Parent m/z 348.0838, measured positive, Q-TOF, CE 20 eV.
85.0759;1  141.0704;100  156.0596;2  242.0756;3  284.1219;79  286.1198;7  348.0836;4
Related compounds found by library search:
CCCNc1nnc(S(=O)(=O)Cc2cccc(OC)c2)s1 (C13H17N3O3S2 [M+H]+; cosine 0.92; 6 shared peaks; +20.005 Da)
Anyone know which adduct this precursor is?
[M+H]+
Possible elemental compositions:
C16H17N3O2S2 (+0.9 ppm), C8H16ClF2N7O2S (+6.5 ppm), C11H23FNO4PS2 (-7.2 ppm), C20H13NO5 (-8.2 ppm), C16H9F4N5 (-8.3 ppm); 96 CHNOPSFCl formulas within 10 ppm
What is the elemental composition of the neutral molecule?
C16H17N3O2S2
Give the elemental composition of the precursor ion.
C16H18N3O2S2+
What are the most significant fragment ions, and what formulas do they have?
141.0704 C11H9+
Please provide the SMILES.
CCCNc1nnc(S(=O)(=O)Cc2cccc3ccccc23)s1
